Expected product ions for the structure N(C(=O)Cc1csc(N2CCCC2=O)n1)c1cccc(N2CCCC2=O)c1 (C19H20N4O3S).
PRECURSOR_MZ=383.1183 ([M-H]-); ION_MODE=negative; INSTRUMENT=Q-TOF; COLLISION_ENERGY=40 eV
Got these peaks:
70.9956: 61; 84.0440: 11
112.0275: 5; 113.0045: 3
147.0537: 14; 147.0564: 5
175.0858: 24; 181.0438: 100
181.0495: 19; 201.0659: 42
201.0694: 12
